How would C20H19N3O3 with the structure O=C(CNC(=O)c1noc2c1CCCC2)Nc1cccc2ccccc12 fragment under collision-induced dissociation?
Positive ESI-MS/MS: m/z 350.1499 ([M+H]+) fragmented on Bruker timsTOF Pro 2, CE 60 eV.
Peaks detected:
150.056 80 = C8H8NO2+, 144.081 91 = C10H10N+
143.073 29 = C10H9N+, 134.061 34 = C8H8NO+
127.055 47 = C10H7+, 124.076 52 = C7H10NO+
122.061 100 = C7H8NO+, 117.070 12
106.066 39 = C7H8N+, 96.082 24 = C6H10N+
94.066 55 = C6H8N+, 92.050 12 = C6H6N+
82.066 12 = C5H8N+, 80.050 13 = C5H6N+
79.055 31, 77.040 38 = C6H5+
Collision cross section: 187.3
